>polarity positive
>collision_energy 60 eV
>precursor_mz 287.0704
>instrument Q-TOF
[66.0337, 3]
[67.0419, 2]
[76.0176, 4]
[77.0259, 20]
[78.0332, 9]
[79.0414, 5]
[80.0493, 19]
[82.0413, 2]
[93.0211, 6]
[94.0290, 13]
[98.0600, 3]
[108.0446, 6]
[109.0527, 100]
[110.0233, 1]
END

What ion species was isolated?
[M+H]+
Formula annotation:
C11H14N2O5S
Translate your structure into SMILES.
O=S(=O)(c1ccc(OC)nc1)N(CC=C)CC(=O)O
Which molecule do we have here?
2-[N-(prop-2-en-1-yl)-6-methoxypyridine-3-sulfonamido]acetic acid
